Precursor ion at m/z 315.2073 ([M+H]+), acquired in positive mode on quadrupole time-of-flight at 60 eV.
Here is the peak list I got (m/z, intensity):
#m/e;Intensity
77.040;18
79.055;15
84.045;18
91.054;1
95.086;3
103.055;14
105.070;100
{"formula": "C19H26N2O2", "smiles": "Cc1ccccc1C1(CNC(=O)C2CCC(=O)N2)CCCCC1"}
